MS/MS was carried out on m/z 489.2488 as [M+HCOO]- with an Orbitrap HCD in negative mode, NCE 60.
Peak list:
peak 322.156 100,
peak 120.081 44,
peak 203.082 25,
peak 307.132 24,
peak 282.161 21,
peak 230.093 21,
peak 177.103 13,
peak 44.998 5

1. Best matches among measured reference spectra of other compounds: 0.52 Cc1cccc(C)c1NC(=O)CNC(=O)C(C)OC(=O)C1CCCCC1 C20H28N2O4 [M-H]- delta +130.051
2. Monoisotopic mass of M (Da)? 444.2525
3. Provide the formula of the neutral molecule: C27H32N4O2
4. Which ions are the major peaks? 322.156 C19H20N3O2-, 282.161 C17H20N3O-, 230.093 C12H12N3O2-, 203.082 C11H11N2O2-, 177.103 C10H13N2O-, 120.081 C8H10N-
5. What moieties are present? amide, tertiary amine, benzene ring, pyrimidine
6. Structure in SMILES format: Cc1ccc(NC(=O)Cn2c(C(C)C)nc3c(c2=O)CN(Cc2ccccc2)CC3)cc1C
